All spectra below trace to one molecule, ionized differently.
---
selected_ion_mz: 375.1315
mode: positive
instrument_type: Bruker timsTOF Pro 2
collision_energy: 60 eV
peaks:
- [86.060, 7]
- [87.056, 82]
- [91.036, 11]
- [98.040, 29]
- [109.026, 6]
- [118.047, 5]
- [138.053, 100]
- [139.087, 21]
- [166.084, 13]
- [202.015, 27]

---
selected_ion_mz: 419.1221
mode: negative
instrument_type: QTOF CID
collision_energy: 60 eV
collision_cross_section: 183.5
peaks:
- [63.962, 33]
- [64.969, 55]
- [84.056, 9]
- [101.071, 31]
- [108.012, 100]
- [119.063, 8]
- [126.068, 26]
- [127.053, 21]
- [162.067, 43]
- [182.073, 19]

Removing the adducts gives 374.1242 from 375.1315 as [M+H]+; 374.1239 from 419.1221 as [M+HCOO]-.
formula: C12H21F3N4O4S
fragments: from the [M+H]+ precursor, 202.015 C5H7F3NO2S+, 138.053 C5H7F3N+, 91.036 C4H5F2+, 87.056 C3H7N2O+, 86.060 C4H8NO+
smiles: CC(=O)NCCNC(=O)N1CC(C(F)(F)F)C(S(=O)(=O)N(C)C)C1
